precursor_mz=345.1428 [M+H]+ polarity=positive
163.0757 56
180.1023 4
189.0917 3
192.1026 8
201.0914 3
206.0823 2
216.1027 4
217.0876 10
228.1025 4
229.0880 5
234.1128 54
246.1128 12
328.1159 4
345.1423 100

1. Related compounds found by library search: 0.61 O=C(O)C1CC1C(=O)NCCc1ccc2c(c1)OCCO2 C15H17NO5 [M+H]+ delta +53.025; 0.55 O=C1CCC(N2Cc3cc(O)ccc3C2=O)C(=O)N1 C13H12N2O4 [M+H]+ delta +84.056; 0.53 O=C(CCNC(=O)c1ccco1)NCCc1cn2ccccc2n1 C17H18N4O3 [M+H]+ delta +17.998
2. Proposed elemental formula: C16H19F3N2O3
3. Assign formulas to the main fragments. 328.1159 C16H17F3NO3+; 246.1128 C14H16NO3+; 234.1128 C13H16NO3+; 229.0880 C14H13O3+; 217.0876 C13H13O3+; 180.1023 C10H14NO2+; 163.0757 C10H11O2+
4. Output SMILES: O=C(NCCc1ccc2c(c1)OCCO2)C1CN(CC(F)(F)F)C1
5. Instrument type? Bruker timsTOF Pro 2
6. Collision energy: 20 eV
7. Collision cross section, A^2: 173.7
